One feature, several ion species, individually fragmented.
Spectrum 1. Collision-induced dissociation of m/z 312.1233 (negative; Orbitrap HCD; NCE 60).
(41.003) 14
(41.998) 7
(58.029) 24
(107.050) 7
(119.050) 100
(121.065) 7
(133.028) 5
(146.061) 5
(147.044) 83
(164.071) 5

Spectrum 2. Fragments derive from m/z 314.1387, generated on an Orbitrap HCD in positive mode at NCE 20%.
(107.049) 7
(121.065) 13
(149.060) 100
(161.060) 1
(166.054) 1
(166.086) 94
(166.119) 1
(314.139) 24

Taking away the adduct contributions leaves 313.1306 from 312.1233 as [M-H]-; 313.1314 from 314.1387 as [M+H]+.
{"formula": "C18H19NO4", "fragments": "from the [M+H]+ precursor, 166.086 C9H12NO2+; 149.060 C9H9O2+; 121.065 C8H9O+; 107.049 C7H7O+", "smiles": "O=C(NCCc1ccc2c(c1)OCO2)c1ccccc1CCO"}
